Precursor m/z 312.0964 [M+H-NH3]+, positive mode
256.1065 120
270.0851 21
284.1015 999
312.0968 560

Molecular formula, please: C14H15F3N4O2
Sum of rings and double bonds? 8
Proposed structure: Cc1cc(C(F)(F)F)nc(C(=O)N2CCCC3CC32C(N)=O)n1
Instrument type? Bruker timsTOF Pro 2
Which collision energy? 20 eV
